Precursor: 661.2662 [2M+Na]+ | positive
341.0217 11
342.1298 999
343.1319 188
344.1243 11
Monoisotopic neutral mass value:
319.1395
From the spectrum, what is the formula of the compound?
C15H20F3NO3
MS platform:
Bruker timsTOF Pro 2
Energy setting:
40 eV
Collision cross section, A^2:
238.2
